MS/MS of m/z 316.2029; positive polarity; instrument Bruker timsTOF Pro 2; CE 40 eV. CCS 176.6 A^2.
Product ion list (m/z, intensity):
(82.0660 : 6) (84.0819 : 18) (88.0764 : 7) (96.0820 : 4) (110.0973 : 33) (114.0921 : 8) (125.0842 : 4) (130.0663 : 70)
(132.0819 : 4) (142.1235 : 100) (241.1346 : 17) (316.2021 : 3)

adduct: [M+H]+
formula: C18H25N3O2
smiles: COCCN1CCCC(NC(=O)Cn2ccc3ccccc32)C1
name: 2-(1H-indol-1-yl)-N-[1-(2-methoxyethyl)piperidin-3-yl]acetamide
